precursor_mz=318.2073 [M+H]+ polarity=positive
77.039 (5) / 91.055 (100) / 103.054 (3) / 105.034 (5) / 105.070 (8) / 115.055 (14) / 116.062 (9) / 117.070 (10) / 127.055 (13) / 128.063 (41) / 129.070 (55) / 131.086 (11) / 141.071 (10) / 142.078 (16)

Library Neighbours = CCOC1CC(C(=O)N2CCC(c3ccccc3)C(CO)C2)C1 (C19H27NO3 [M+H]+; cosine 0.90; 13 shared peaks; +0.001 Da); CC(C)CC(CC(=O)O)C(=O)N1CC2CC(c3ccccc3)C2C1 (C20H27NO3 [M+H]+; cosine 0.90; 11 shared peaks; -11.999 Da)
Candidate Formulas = C12H27N7OS (+0.8 ppm), C19H27NO3 (+2.9 ppm), C13H28N5O2P (+6.2 ppm), C14H25F2N5O (-8.5 ppm); 12 CHNOPSFCl formulas within 10 ppm
Formula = C19H27NO3
Smiles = COC1(CC(=O)NCC2(c3ccccc3)CCOCC2)CCC1
Name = 2-(1-methoxycyclobutyl)-N-[(4-phenyloxan-4-yl)methyl]acetamide
Instrument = Bruker timsTOF Pro 2
Collision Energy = 60 eV
Ccs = 177.6
